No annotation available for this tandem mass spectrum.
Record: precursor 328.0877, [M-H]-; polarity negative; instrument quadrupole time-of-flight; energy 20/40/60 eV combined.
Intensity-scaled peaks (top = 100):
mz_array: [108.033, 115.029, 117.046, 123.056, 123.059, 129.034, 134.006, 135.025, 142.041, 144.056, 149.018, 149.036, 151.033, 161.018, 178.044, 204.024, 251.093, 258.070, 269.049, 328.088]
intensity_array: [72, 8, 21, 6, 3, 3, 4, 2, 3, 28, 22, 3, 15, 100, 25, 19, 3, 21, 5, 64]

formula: C15H15N5O2S
smiles: COc1ccc(NC(=O)Nc2sc3c(c2C#N)CCNC3)cn1
name: 3-{3-cyano-4H,5H,6H,7H-thieno[2,3-c]pyridin-2-yl}-1-(6-methoxypyridin-3-yl)urea
